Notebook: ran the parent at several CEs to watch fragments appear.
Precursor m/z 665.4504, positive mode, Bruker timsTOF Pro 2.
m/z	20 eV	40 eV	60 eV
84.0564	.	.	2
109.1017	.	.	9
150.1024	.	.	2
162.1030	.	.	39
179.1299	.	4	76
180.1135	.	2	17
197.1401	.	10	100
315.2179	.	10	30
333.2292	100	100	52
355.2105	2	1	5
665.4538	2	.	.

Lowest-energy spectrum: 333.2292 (C18H29N4O2+) on top. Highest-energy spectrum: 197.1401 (C9H17N4O+) on top.
Adduct	[2M+H]+
Fragments	333.2292 C18H29N4O2+, 315.2179 C18H27N4O+, 197.1401 C9H17N4O+, 180.1135 C9H14N3O+, 179.1299 C9H15N4+, 162.1030 C9H12N3+
Formula	C18H28N4O2
Smiles	Cn1cnnc1C1CC(O)C(CNC(=O)C2CCC3(CC2)CC3)C1
